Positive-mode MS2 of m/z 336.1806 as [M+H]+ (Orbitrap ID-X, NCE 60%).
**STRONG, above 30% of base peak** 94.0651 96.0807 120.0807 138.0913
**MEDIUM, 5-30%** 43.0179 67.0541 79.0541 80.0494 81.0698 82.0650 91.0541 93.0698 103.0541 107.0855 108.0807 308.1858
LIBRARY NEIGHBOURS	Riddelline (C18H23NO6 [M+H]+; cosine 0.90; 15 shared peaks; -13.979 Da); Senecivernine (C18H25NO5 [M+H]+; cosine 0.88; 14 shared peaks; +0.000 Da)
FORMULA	C18H25NO5
SMILES	CC=C1CC(C)C(C)(O)C(=O)OCC2=CCN3CCC(OC1=O)C23
NAME	Senecionine
MAIN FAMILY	Asteraceae
